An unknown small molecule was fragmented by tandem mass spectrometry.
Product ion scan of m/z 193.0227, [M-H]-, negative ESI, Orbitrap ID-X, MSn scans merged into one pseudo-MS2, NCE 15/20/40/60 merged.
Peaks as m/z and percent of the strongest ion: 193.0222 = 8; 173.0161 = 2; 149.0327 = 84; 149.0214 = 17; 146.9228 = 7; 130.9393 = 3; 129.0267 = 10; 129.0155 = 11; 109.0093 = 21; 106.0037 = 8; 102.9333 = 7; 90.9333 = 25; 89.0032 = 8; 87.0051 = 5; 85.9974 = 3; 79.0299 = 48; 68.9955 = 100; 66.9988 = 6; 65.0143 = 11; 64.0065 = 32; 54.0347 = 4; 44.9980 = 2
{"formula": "C6H5F3N2O2", "groups": "carboxylic acid, pyrazole, trifluoromethyl", "smiles": "Cn1ncc(C(=O)O)c1C(F)(F)F"}
